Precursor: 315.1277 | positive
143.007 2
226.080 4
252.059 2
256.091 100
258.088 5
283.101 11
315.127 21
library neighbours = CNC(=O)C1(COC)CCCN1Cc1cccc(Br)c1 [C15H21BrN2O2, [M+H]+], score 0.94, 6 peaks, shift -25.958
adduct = [M+H]+
candidate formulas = C8H20ClFN8S (0.0 ppm), C15H20ClFN2O2 (+2.2 ppm), C14H25Cl2FO2 (-3.6 ppm), C16H23FOS2 (+9.5 ppm); 44 CHNOPSFCl formulas within 10 ppm
formula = C15H20ClFN2O2
precursor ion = C15H21ClFN2O2+
fragments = 283.101 C14H17ClFN2O+; 256.091 C13H16ClFNO+; 226.080 C12H14ClFN+
name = 1-[(3-chloro-2-fluorophenyl)methyl]-2-(methoxymethyl)-N-methylpyrrolidine-2-carboxamide
smiles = Fc1c(Cl)cccc1CN1CCCC1(COC)C(=O)NC
instrument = Bruker timsTOF Pro 2
collision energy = 20 eV
ccs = 169.5
